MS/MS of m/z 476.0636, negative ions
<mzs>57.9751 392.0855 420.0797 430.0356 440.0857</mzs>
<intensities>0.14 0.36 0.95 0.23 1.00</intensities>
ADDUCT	[M+Cl]-
NEUTRAL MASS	441.0959
FORMULA	C22H17F2N3O3S
SMILES	Cc1nc2scc(-c3cccc(NC(=O)COc4ccc(F)cc4F)c3)n2c(=O)c1C
INSTRUMENT	Orbitrap ID-X
COLLISION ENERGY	NCE 15%
